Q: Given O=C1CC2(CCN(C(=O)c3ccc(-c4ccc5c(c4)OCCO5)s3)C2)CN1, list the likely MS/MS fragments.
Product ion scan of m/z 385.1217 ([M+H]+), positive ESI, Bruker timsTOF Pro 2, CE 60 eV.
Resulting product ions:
Major [above 30% of base peak]: 173.0603	245.0276 [C13H9O3S+] | Moderate [5-30%]: 113.0714 [C5H9N2O+]	189.0011 [C10H5O2S+]	217.0322 [C12H9O2S+]
CCS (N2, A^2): 198.9
